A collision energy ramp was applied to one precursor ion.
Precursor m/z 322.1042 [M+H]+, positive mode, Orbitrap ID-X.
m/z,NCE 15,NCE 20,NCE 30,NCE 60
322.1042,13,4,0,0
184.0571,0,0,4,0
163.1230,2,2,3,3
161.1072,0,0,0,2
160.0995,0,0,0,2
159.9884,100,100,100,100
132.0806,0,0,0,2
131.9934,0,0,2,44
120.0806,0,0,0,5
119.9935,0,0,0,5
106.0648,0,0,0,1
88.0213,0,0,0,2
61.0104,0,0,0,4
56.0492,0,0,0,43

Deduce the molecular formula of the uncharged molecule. C15H19N3OS2. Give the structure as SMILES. O=C(CSC1=NCCS1)N1CCN(c2ccccc2)CC1.
